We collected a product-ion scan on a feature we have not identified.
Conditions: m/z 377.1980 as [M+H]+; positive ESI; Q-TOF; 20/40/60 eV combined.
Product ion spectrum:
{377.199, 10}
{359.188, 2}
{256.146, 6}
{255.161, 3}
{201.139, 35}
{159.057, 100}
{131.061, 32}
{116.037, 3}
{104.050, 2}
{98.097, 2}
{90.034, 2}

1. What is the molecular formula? C22H24N4O2
2. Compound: N-{[1-(1-methyl-1H-1,3-benzodiazole-5-carbonyl)piperidin-2-yl]methyl}benzamide
3. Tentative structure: C1CCN(C(=O)c2ccc3c(c2)ncn3C)C(CNC(=O)c2ccccc2)C1
